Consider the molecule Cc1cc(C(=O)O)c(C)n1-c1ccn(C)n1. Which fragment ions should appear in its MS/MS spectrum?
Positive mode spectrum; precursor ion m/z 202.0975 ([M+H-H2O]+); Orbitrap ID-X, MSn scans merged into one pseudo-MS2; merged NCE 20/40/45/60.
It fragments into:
202.0975[100]
159.0790[29]
133.0759[19]
107.0603[14]
65.0384[7]
158.0711[7]
122.0711[6]
144.0555[5]
131.0603[4]
67.0540[4]
106.0650[3]
132.0681[3]
130.0650[3]
108.0555[2]
117.0446[2]
